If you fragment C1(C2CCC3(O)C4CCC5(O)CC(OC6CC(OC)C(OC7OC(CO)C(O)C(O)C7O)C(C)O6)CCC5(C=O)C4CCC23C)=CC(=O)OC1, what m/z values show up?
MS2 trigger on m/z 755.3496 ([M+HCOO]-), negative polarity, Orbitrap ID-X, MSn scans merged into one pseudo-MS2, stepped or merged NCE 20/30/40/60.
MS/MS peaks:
55.0188 Th, 45 [C3H3O-] / 59.0137 Th, 28 [C2H3O2-] / 71.0137 Th, 81 [C3H3O2-] / 73.0294 Th, 30 [C3H5O2-] / 85.0294 Th, 53 [C4H5O2-] / 101.0243 Th, 53 [C4H5O3-] / 113.0244 Th, 32 [C5H5O3-] / 161.0455 Th, 100 [C6H9O5-]
